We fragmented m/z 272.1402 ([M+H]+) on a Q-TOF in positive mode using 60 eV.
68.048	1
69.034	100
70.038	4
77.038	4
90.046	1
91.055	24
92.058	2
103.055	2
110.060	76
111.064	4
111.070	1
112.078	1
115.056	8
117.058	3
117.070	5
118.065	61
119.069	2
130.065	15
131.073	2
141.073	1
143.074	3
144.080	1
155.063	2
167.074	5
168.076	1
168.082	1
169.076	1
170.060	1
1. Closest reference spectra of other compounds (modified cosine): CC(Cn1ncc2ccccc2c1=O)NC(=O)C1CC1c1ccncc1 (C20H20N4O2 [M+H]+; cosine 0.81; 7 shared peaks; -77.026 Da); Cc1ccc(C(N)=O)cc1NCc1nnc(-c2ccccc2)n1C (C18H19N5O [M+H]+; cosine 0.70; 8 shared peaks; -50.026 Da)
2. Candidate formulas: C15H17N3O2 (+3.1 ppm), C7H21N5O4S (+5.5 ppm), C8H14FN9O (+8.8 ppm); 18 CHNOPSFCl formulas within 10 ppm
3. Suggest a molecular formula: C15H17N3O2
4. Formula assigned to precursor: C15H18N3O2+
5. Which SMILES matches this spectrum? Cc1nc(CN2c3ccccc3CC2C(N)=O)c(C)o1
